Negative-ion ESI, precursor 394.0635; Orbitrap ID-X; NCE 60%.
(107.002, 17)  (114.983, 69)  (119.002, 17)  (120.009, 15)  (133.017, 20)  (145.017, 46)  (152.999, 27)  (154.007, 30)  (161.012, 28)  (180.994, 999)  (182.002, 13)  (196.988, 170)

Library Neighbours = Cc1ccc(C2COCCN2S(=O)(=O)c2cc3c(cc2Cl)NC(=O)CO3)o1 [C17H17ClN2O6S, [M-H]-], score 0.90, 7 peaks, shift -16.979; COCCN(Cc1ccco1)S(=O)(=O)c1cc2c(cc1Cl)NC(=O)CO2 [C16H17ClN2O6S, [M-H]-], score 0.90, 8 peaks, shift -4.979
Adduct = [M-H]-
Neutral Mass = 395.0707
Candidate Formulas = C10H17F4N5O3S2 (-0.3 ppm), C17H18ClN3O4S (+0.3 ppm), C18H11ClFN7O (+2.6 ppm), C13H25ClF2NO2PS2 (-3.3 ppm), C9H12F6N7O2P (+3.4 ppm); 94 CHNOPSFCl formulas within 5 ppm
Formula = C17H18ClN3O4S
Fragments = 180.994 C8H4ClNO2-; 154.007 C7H5ClNO-
Rdbe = 10
Smiles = n1ccccc1CN(C(C)C)S(=O)(=O)c1cc2c(cc1Cl)NC(=O)CO2
